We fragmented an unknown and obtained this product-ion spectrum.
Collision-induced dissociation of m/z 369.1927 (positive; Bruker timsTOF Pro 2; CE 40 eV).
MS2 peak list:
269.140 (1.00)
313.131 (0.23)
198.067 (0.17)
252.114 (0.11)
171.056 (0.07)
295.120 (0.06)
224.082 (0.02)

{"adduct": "[M+H]+", "precursor_ion": "C20H25N4O3+", "formula": "C20H24N4O3", "groups": "carbamate; benzene ring; piperidine; furan; pyrimidine", "smiles": "CC(C)(C)OC(=O)NC1CCN(c2ncnc3c2oc2ccccc23)CC1"}
